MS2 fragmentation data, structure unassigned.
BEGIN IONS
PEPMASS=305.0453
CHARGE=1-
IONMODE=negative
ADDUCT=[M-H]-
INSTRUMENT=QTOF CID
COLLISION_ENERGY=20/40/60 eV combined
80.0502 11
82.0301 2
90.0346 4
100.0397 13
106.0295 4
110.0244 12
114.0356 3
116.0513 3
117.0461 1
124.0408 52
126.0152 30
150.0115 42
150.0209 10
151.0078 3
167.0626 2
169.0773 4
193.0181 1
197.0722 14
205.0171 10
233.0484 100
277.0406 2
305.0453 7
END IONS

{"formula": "C13H11ClN4O3", "smiles": "O=C(NC1(C(=O)O)CC1)c1cn(-c2ccccc2Cl)nn1"}
